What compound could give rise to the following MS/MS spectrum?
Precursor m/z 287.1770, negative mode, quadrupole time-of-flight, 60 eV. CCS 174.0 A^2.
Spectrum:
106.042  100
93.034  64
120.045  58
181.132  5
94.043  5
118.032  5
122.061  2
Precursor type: [M-H]-
Write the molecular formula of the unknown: C17H24N2O2
Which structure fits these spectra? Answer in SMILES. C(NC(=O)C1(NCc2cccc(O)c2)CCCC1)C1CC1
Compound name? N-(cyclopropylmethyl)-1-{[(3-hydroxyphenyl)methyl]amino}cyclopentane-1-carboxamide
